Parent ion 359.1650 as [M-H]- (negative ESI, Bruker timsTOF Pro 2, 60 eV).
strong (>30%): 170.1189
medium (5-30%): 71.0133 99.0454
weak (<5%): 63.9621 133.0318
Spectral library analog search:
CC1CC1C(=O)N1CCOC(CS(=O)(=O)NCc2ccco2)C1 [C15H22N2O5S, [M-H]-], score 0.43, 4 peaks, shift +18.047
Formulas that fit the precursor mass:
C16H28N2O5S (+1.1 ppm), C19H33ClS2 (+2.9 ppm), C17H21FN6O2 (+3.5 ppm), C12H19F3N10 (-6.5 ppm), C12H21F5N6O (+7.2 ppm); 67 CHNOPSFCl formulas within 10 ppm
Best-fit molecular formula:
C16H28N2O5S
Write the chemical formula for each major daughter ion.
170.1189 C9H16NO2-; 99.0454 C5H7O2-; 71.0133 C3H3O2-
Anyone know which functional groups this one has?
carboxylic acid; sulfone; urea
Elucidated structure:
C(C)(NC(=O)NCC1CCCCS1(=O)=O)C1CC(C(=O)O)C1(C)C
